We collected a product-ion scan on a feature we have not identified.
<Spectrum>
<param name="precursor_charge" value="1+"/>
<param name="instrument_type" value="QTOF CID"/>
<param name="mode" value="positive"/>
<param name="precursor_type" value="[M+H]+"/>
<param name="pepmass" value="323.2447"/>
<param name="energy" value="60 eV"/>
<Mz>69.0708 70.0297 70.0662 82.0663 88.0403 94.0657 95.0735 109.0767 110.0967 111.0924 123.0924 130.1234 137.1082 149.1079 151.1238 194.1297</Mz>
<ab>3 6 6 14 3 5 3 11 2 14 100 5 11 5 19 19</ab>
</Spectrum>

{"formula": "C17H30N4O2", "smiles": "CCC1(C)CN(C(=O)NCCCc2c(C)nn(C)c2C)CCO1"}
